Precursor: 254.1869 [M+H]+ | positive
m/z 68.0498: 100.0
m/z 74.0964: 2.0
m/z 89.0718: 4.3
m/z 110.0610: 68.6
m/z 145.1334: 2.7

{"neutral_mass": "253.1790", "formula": "C13H23N3O2", "precursor_ion": "C13H24N3O2+", "groups": "amide; tertiary amine", "smiles": "Cc1noc(C)c1CN(C)CC(=O)NC(C)(C)C", "instrument": "Bruker timsTOF Pro 2", "collision_energy": "40 eV", "ccs": "161.7"}
